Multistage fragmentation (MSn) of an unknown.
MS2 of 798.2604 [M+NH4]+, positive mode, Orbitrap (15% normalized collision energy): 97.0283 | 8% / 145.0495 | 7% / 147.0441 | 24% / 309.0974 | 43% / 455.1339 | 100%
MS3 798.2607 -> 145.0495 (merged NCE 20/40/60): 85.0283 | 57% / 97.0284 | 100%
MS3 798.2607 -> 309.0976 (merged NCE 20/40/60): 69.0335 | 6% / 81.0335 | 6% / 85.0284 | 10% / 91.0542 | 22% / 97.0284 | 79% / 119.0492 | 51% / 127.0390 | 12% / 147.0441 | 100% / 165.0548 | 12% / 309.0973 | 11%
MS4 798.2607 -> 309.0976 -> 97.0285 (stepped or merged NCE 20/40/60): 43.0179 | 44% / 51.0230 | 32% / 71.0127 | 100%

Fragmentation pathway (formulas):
C39H44NO17+ -(C33H35NO13)-> C6H9O4+
C39H44NO17+ -(C24H27NO10)-> C15H17O7+ -(C10H12O5)-> C5H5O2+
1. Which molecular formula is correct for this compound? C39H40O17
2. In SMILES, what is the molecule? C(OC(=O)C=Cc1ccc(O)cc1)C1OC(OC2(CO)OC(CO)C(OC(=O)C=Cc3ccc(O)cc3)C2O)C(OC(=O)C=Cc2ccc(O)cc2)C(O)C1O
3. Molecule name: Myricadenin A
